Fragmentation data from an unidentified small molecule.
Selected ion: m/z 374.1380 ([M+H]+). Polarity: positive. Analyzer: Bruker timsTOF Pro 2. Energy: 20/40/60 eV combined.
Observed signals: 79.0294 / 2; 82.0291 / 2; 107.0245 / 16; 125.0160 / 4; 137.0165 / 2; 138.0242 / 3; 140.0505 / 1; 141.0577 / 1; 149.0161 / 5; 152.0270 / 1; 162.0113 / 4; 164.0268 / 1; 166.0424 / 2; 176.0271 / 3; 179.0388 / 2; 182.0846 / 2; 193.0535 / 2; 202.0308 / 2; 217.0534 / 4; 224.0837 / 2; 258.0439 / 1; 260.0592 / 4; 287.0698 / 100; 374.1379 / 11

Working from [M+H]+: M = 374.1380 - 1.0073 = 373.1307 Da.
Accurate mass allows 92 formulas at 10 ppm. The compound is C18H20ClN5O2 (+0.5 ppm, 11 rings plus double bonds).
Key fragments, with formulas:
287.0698 C14H12ClN4O+, loss of morpholine (C4H9NO)
162.0113 C9H5ClN+, loss of C9H16N4O2
149.0161 C9H6Cl+, loss of C9H15N5O2
125.0160 C7H6Cl+, loss of C11H15N5O2; chlorobenzyl
Which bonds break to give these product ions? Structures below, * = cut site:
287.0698 *C(CNc1ncnc2onc(C)c12)c1cccc(Cl)c1
125.0160 *C(*)c1cccc(Cl)c1
It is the C18H20ClN5O2 compound drawn as Cc1noc2ncnc(NCC(c3cccc(Cl)c3)N3CCOCC3)c12.
